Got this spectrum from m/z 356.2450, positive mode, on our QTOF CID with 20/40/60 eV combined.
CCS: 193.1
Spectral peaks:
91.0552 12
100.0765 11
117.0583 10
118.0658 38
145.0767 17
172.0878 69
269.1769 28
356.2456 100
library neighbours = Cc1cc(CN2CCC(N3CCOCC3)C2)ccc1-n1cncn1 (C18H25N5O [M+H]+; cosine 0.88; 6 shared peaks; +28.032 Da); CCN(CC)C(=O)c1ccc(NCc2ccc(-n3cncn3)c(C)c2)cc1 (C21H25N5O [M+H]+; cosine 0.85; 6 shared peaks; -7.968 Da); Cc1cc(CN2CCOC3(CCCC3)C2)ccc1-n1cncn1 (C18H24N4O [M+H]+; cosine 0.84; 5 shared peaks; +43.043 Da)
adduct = [M+H]+
formula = C20H29N5O
groups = tertiary amine, benzene ring, piperidine, morpholine
smiles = Cc1cc(CN2CCCC(CN3CCOCC3)C2)ccc1-n1cncn1
name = 4-[(1-{[3-methyl-4-(1H-1,2,4-triazol-1-yl)phenyl]methyl}piperidin-3-yl)methyl]morpholine
